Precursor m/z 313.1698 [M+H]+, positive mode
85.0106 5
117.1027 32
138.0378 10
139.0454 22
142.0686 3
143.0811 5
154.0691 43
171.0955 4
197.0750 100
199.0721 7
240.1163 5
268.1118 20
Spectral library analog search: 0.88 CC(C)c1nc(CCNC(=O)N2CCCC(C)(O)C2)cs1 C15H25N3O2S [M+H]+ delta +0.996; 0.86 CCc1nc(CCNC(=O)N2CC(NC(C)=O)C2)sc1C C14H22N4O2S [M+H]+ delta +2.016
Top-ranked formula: C14H24N4O2S
Identify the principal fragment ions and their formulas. 268.1118 C12H18N3O2S+; 240.1163 C11H18N3OS+; 197.0750 C9H13N2OS+; 154.0691 C8H12NS+; 143.0811 C6H11N2O2+; 139.0454 C7H9NS+; 138.0378 C7H8NS+; 117.1027 C5H13N2O+
Neutral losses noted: C2H7N (dimethylamine or ethylamine) to 268.1118
Proposed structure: CC(NC(=O)NCCc1csc(C(C)C)n1)C(=O)N(C)C
MS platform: Bruker timsTOF Pro 2
Which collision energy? 20/40/60 eV combined
CCS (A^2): 173.2
